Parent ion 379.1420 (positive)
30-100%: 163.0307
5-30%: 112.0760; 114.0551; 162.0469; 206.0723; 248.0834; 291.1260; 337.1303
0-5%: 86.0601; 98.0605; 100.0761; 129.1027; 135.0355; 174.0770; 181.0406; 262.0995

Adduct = [M+H]+
Neutral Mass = 378.1339
Formula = C17H19FN4O5
Fragments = 337.1303 C15H18FN4O4+; 291.1260 C14H16FN4O2+; 248.0834 C12H11FN3O2+; 206.0723 C10H9FN3O+; 163.0307 C8H4FN2O+; 162.0469 C8H5FN3+; 114.0551 C5H8NO2+; 112.0760 C6H10NO+
Diagnostic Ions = 100.0761 = methylene-morpholinium
Smiles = CC(=O)N(CC(=O)O)CC1CN(C(=O)c2cc(F)cc3[nH]cnc23)CCO1
Instrument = Bruker timsTOF Pro 2
Collision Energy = 40 eV
Ccs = 183.2
